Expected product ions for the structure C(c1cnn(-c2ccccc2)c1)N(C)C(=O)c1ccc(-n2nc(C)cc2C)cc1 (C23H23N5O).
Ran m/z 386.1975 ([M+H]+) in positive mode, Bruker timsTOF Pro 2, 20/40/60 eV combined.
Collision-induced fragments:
386.199 <100> / 157.077 <55> / 199.087 <19> / 172.100 <19> / 130.066 <12> / 230.129 <8> / 128.050 <8> / 171.092 <5> / 117.058 <5> / 228.114 <4> / 103.055 <3> / 77.039 <3> / 156.069 <3> / 142.053 <2> / 104.050 <2> / 140.050 <2>.
Ion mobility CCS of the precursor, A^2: 188.5
